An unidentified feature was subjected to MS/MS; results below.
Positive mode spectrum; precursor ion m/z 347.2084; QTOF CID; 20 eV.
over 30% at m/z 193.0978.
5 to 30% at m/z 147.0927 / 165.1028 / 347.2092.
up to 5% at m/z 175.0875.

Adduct [M+H]+ -> M = 347.2084 - 1.0073 = 346.2011 Da
Mass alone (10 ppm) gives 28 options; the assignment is C18H26N4O3, error +1.8 ppm, RDBE 8.
Interpretation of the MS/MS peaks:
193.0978 C10H13N2O2+, loss of C8H14N2O
165.1028 C9H13N2O+, loss of C9H14N2O2
147.0927 C9H11N2+, loss of C9H16N2O3
Fragmentation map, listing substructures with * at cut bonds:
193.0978 *C(=O)c1cn(C)nc1C1CCOCC1
165.1028 *c1cn(C)nc1C1CCOCC1
Here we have (4aR,7aS)-6-methyl-1-[1-methyl-3-(oxan-4-yl)-1H-pyrazole-4-carbonyl]-octahydro-1H-pyrrolo[3,4-b]pyridin-5-one, C18H26N4O3, whose SMILES is C1(c2nn(C)cc2C(=O)N2CCCC3C(=O)N(C)CC32)CCOCC1.
